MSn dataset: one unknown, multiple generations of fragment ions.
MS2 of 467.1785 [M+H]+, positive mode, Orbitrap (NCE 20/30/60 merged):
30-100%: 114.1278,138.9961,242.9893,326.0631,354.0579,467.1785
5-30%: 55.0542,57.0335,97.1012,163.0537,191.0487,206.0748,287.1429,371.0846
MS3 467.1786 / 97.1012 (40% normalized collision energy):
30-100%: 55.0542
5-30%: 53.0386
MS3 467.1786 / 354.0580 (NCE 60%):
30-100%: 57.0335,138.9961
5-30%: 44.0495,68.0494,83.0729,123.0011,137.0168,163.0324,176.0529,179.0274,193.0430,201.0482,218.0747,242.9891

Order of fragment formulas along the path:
C21H31N4O4S2+, minus C14H18N4O4S2 gives C7H13+
C21H31N4O4S2+, minus C7H15N gives C14H16N3O4S2+
What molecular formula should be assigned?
C21H30N4O4S2
Predicted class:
Organoheterocyclic compounds > Piperidines > Piperidinecarboxylic acids and derivatives
Can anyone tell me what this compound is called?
1-{[4-(5-ETHYL-1,2,4-OXADIAZOL-3-YL)THIOPHEN-2-YL]SULFONYL}-N-(4-METHYLCYCLOHEXYL)PIPERIDINE-3-CARBOXAMIDE
2D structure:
c1sc(S(=O)(=O)N2CCCC(C(=O)NC3CCC(C)CC3)C2)cc1-c1noc(CC)n1
